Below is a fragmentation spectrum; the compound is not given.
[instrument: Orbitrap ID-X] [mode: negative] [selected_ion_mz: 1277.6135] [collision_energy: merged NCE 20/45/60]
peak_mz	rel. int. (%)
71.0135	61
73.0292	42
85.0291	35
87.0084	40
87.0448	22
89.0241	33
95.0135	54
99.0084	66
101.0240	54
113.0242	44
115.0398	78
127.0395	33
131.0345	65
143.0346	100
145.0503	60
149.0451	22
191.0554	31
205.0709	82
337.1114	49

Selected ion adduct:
[M-H]-
Molecular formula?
C61H98O28
Canonical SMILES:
CC(=O)OC1CC2(C)C3(C)CCC4C(C)(C)C(OC5OC(C(=O)O)C(O)C(OC6OC(CO)C(O)C(O)C6OC6OC(C)C(O)C(O)C6OC6OCC(O)(CO)C6O)C5OC5OC(CO)C(O)C(O)C5O)CCC4(C)C3CCC23OCC12CCC(C)(C)CC23
